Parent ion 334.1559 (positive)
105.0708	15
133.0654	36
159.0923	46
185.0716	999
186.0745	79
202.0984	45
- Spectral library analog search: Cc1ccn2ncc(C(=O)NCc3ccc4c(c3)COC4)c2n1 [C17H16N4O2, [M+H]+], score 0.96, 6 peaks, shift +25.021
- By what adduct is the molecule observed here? [M+H]+
- Which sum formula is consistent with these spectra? C20H19N3O2
- What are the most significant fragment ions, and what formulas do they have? 202.0984 C11H12N3O+; 185.0716 C11H9N2O+; 159.0923 C10H11N2+
- Which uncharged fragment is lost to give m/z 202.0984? C9H8O
- Can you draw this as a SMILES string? Cn1ncc(C(=O)NC2c3ccccc3CC2O)c1-c1ccccc1
- Instrument: Bruker timsTOF Pro 2
- Energy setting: 40 eV
- CCS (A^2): 174.5
